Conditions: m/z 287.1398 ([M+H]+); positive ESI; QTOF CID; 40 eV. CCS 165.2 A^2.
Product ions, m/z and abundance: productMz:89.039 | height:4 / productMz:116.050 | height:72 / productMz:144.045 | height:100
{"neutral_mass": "286.1317", "formula": "C16H18N2O3", "fragments": "144.045 C9H6NO+, 116.050 C8H6N+", "smiles": "O=C(OC)C1(NC(=O)c2cccc3cc[nH]c23)CCCC1"}
